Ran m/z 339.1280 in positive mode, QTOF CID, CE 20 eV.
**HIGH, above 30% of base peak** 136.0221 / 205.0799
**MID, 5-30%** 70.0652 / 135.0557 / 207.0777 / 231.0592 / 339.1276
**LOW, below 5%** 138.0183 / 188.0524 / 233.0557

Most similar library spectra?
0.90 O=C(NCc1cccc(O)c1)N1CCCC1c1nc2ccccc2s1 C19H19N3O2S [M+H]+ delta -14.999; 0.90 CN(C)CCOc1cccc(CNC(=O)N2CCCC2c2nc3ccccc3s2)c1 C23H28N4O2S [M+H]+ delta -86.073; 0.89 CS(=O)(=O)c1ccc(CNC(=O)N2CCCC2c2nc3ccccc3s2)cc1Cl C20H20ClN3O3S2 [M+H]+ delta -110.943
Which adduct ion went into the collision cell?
[M+H]+
Which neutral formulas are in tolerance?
C18H18N4OS (+1.7 ppm), C9H18F4N4O5 (-1.8 ppm), C17H20ClFN2O2 (+2.9 ppm), C18H15FN4O2 (+8.3 ppm); 70 CHNOPSFCl formulas within 10 ppm
Give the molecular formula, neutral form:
C18H18N4OS
Is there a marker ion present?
70.0652 = pyrrolinium (proline/pyrrolidine immonium)
Can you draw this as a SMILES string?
O=C(NCc1ccncc1)N1CCCC1c1nc2ccccc2s1
Compound:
2-(1,3-benzothiazol-2-yl)-N-[(pyridin-4-yl)methyl]pyrrolidine-1-carboxamide
